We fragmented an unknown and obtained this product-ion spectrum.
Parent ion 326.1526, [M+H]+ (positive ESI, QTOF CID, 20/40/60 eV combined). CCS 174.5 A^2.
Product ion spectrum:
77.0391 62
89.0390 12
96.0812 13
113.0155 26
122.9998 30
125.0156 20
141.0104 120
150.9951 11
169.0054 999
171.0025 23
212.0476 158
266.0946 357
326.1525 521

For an [M+H]+ ion, the uncharged species has mass 326.1526 - 1.0073 = 325.1453 Da.
At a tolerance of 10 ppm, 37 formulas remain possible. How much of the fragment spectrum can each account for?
C17H24ClNO3 +2.6 ppm, 99%
C16H24NO4P +3.2 ppm, 98%
C11H19N9OS +6.1 ppm, 95%
Best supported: C17H24ClNO3, mass error +2.6 ppm, RDBE 6.
How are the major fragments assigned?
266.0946 C14H17ClNO2+, loss of C3H8O
212.0476 C10H11ClNO2+, loss of C7H14O
169.0054 C8H6ClO2+, loss of C9H19NO
141.0104 C7H6ClO+, loss of C10H19NO2
122.9998 C7H4Cl+, loss of C10H21NO3
77.0391 C6H5+, loss of C11H20ClNO3; phenyl
Fragment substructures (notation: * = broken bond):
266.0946 *C1CCCN(Cc2cc(C(=O)O)ccc2Cl)CC1
169.0054 *Cc1cc(C(=O)O)ccc1Cl
141.0104 *C(=O)c1ccc(Cl)c(*)c1
122.9998 *Cc1cc(*)ccc1Cl
Hence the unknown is CCCOC1CCCN(Cc2cc(C(=O)O)ccc2Cl)CC1, corresponding to C17H24ClNO3.
